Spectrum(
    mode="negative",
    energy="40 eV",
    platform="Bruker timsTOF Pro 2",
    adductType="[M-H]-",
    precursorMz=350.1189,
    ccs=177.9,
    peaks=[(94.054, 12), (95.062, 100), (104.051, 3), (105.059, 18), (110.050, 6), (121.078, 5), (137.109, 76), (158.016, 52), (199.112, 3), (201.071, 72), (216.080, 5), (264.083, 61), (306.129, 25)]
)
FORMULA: C16H21N3O4S
SMILES: Cc1ccc(NS(=O)(=O)c2c(C)nn(C(C)C)c2C)cc1C(=O)O
